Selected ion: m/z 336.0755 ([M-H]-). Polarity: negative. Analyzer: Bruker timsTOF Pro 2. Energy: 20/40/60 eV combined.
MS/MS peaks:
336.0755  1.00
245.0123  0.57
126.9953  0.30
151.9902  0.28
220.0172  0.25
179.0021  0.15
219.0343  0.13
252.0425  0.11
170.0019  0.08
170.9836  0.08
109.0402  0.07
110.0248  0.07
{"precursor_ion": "C15H15ClN3O4-", "fragments": "252.0425 C12H11ClNO3-; 245.0123 C12H6ClN2O2-; 220.0172 C11H7ClNO2-; 151.9902 C7H3ClNO-; 126.9953 C6H4ClO-", "formula": "C15H16ClN3O4", "groups": "amide; phenol; methoxy; benzene ring; pyrrolidine; aryl chloride", "smiles": "COC1CC(c2nc(C)no2)N(C(=O)c2ccc(Cl)cc2O)C1"}
